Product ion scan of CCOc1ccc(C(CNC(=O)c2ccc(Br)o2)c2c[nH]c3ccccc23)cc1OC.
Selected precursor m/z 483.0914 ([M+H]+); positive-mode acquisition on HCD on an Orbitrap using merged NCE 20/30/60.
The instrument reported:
Dominant [30-100%] at m/z 172.9231 [C5H2BrO2+]	179.0703	213.9499 [C7H5BrNO2+].
Intermediate [5-30%] at m/z 151.0388	215.1071	220.0978 [C12H14NO3+]	286.1086 [C16H16NO4+]	287.1160	366.0341 [C16H17BrNO4+].
